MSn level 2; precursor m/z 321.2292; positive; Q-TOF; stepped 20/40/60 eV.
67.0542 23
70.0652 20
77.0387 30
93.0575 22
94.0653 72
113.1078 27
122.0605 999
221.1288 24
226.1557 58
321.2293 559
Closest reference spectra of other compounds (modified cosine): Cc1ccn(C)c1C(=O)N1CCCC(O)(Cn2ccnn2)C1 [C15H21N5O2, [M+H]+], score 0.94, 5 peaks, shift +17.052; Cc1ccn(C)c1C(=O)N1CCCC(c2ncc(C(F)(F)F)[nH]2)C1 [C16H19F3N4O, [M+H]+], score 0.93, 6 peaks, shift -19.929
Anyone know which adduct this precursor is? [M+H]+
From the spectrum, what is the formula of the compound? C17H28N4O2
Fragmentation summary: 226.1557 C11H20N3O2+, 122.0605 C7H8NO+, 94.0653 C6H8N+
So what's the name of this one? 4-(1,3-dimethyl-1H-pyrrole-2-carbonyl)-2-[(4-methylpiperazin-1-yl)methyl]morpholine
Structure, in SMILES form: Cc1ccn(C)c1C(=O)N1CCOC(CN2CCN(C)CC2)C1
